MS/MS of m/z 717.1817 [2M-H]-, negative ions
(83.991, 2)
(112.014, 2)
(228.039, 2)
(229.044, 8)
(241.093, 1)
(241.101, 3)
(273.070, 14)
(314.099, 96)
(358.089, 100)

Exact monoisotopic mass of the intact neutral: 359.0940. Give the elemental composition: C17H17N3O4S. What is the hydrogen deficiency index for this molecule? 11. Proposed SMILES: O=C(NCc1nc(C(=O)O)cs1)c1cccc(CN2CCCC2=O)c1. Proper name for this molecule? 2-[({3-[(2-oxopyrrolidin-1-yl)methyl]phenyl}formamido)methyl]-1,3-thiazole-4-carboxylic acid. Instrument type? Bruker timsTOF Pro 2. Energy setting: 20/40/60 eV combined. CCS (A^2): 256.2.
